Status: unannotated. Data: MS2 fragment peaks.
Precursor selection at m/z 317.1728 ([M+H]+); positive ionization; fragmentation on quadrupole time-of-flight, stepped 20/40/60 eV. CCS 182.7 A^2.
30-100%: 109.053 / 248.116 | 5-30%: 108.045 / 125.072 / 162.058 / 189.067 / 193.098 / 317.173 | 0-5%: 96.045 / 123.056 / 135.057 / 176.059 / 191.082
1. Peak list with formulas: 248.116 C11H14N5O2+; 193.098 C10H13N2O2+; 189.067 C10H9N2O2+; 162.058 C9H8NO2+; 125.072 C6H9N2O+; 123.056 C6H7N2O+; 109.053 C4H5N4+; 108.045 C6H6NO+
2. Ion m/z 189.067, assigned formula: C10H9N2O2+
3. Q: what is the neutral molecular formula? C15H20N6O2
4. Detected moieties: amide; secondary amine; pyridine; pyrrolidine
5. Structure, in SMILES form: Cc1c(C(=O)NCc2cc(OC3CCNC3)ccn2)nnn1C
